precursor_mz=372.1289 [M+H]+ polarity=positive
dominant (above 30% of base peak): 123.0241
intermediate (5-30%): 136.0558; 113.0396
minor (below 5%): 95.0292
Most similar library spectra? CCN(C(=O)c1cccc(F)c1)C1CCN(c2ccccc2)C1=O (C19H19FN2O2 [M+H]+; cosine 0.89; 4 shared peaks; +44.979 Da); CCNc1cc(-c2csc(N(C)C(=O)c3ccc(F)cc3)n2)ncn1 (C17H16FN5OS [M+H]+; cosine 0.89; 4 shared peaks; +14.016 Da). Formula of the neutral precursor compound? C18H18FN5OS. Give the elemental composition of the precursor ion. C18H19FN5OS+. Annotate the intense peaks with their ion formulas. 136.0558 C8H7FN+; 123.0241 C7H4FO+. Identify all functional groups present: amide, benzene ring, thiazole, pyrimidine, aryl fluoride. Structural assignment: n1cnc(-c2csc(N(C)C(=O)c3ccc(F)cc3)n2)cc1NC(C)C. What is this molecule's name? FITM. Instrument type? Orbitrap ID-X. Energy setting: NCE 60%.
